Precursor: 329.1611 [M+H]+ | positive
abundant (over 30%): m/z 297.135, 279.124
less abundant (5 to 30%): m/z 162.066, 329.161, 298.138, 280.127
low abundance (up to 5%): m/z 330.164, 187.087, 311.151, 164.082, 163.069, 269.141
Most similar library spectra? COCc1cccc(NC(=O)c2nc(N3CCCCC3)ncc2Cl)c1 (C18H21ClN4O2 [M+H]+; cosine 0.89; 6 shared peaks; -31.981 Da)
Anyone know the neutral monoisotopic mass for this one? 328.1535
Formula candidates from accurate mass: C17H20N4O3 (+0.9 ppm), C10H26ClN6O2P (-1.6 ppm), C17H28O2S2 (+2.3 ppm), C11H21N8O2P (+4.0 ppm), C12H20F4N4O2 (+4.8 ppm); 45 CHNOPSFCl formulas within 10 ppm
What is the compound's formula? C17H20N4O3
Q: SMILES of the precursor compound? COCc1cccc(NC(=O)c2ccnc(N3CCOCC3)n2)c1
Instrument: Bruker timsTOF Pro 2
Collision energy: 20 eV
CCS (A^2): 187.6
